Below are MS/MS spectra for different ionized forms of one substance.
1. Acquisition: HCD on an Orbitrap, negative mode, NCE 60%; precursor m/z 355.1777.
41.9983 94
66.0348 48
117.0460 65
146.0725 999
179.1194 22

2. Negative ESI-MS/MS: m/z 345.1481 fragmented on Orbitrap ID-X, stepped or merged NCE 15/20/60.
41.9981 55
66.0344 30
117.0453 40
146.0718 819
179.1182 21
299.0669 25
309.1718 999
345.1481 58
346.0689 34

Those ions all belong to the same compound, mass 310.1795 from 355.1777 as [M+HCOO]-; 310.1787 from 345.1481 as [M+Cl]-.
FORMULA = C18H22N4O
FRAGMENTS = from the [M+Cl]- precursor, 309.1718 C18H21N4O-; 146.0718 C8H8N3-; 117.0453 C7H5N2-; 66.0344 C4H4N-; 41.9981 CNO-
SMILES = CC(C)CC(C(=O)NCc1nc2ccccc2[nH]1)n1cccc1
